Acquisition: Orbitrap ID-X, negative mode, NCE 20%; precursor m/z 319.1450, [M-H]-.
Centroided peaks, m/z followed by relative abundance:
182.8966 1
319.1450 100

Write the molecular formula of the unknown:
C20H20N2O2
Composition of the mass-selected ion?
C20H19N2O2-
